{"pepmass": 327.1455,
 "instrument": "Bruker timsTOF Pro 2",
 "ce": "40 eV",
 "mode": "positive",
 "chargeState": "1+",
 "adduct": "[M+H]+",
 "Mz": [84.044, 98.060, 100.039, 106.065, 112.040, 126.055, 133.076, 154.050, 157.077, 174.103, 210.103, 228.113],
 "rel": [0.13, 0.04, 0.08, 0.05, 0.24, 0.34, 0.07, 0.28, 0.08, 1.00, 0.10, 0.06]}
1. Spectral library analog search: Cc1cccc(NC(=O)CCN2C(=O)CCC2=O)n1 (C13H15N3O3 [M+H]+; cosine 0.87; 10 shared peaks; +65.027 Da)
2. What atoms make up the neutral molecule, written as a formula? C17H18N4O3
3. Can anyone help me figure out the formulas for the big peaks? 210.103 C13H12N3+; 174.103 C10H12N3+; 157.077 C10H9N2+; 154.050 C7H8NO3+; 126.055 C6H8NO2+; 112.040 C5H6NO2+; 100.039 C4H6NO2+; 84.044 C4H6NO+
4. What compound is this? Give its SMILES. Cc1ccnn1-c1cccc(NC(=O)CCN2C(=O)CCC2=O)c1
